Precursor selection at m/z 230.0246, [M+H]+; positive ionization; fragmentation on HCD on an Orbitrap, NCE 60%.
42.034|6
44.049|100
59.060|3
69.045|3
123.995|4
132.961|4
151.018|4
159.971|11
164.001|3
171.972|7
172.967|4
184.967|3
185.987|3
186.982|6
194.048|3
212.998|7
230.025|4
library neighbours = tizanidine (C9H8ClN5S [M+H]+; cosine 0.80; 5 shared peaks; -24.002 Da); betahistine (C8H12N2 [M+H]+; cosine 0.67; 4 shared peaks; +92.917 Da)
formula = C9H9Cl2N3
precursor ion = C9H10Cl2N3+
class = Benzene and substituted derivatives / Halobenzenes
groups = aniline nitrogen; guanidine; benzene ring; aryl chloride
smiles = Clc1cccc(Cl)c1NC1=NCCN1
name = clonidine
